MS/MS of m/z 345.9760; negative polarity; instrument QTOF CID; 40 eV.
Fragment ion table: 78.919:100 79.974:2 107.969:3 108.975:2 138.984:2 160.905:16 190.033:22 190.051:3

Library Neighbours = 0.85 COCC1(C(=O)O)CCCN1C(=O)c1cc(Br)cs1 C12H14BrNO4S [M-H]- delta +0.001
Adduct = [M-H]-
Neutral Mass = 346.9827
Formula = C12H14BrNO4S
Fragments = 190.033 C10H8NOS-, 160.905 C4H2BrS-, 107.969 C5OS-, 78.919 Br-
Smiles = C(OC)C1(C(=O)O)CCCN1C(=O)c1sccc1Br
